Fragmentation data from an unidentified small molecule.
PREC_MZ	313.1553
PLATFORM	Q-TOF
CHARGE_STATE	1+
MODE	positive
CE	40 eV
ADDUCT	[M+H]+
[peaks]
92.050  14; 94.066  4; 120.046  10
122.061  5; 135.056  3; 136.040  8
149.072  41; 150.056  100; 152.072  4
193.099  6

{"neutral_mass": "312.1474", "precursor_ion": "C18H21N2O3+", "fragments": "193.099 C10H13N2O2+, 152.072 C8H10NO2+, 150.056 C8H8NO2+, 149.072 C8H9N2O+, 136.040 C7H6NO2+, 122.061 C7H8NO+, 120.046 C7H6NO+, 92.050 C6H6N+", "formula": "C18H20N2O3", "rdbe": "10", "groups": "amide; methoxy; benzene ring; pyridine; morpholine", "smiles": "COc1nc(C)ccc1C(=O)N1CCOCC1c1ccccc1", "name": "4-(2-methoxy-6-methylpyridine-3-carbonyl)-3-phenylmorpholine"}
